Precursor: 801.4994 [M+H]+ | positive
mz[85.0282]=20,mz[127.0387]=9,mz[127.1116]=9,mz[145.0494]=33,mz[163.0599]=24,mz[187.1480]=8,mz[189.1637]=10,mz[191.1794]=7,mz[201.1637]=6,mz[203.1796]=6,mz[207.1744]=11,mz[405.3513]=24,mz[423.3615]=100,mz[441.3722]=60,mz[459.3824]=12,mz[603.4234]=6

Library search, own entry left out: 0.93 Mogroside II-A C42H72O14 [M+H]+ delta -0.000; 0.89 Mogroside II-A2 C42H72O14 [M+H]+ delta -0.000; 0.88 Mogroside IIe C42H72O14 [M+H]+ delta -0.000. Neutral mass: 800.4922. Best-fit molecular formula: C42H72O14. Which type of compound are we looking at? Lipids and lipid-like molecules > Steroids and steroid derivatives. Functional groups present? alcohol; glycoside; steroid-type tetracycle. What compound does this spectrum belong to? Mogroside IIA1. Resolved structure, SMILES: CC(CCC(OC1OC(COC2OC(CO)C(O)C(O)C2O)C(O)C(O)C1O)C(C)(C)O)C1CCC2(C)C3CC=C4C(CCC(O)C4(C)C)C3(C)C(O)CC12C. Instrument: Orbitrap ID-X. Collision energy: NCE 20%.
